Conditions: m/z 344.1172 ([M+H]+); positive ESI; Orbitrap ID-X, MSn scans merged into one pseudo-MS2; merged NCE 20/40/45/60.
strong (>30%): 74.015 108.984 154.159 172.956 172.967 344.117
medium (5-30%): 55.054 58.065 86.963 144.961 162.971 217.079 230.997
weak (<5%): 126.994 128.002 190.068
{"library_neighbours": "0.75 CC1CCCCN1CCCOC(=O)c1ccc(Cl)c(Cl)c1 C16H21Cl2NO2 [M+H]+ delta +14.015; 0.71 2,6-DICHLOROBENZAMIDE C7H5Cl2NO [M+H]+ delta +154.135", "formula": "C17H23Cl2NO2", "fragments": "230.997 C10H9Cl2O2+; 172.956 C7H3Cl2O+; 154.159 C10H20N+; 144.961 C6H3Cl2+; 108.984 C6H2Cl+; 74.015 C6H2+; 58.065 C3H8N+; 55.054 C4H7+", "smiles": "CC1CCCC(C)N1CC(C)OC(=O)c1ccc(Cl)cc1Cl"}
